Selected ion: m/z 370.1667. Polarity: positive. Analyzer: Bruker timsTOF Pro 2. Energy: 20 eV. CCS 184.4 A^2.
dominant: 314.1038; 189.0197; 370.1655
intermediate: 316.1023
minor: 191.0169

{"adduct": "[M+Na]+", "neutral_mass": "347.1766", "neutral_losses": "C4H8 (butene) to 314.1038", "formula": "C16H29NO5S", "smiles": "CC1CCCC(C(=O)OC(C)(C)C)N1C(=O)CS(=O)(=O)C(C)C"}
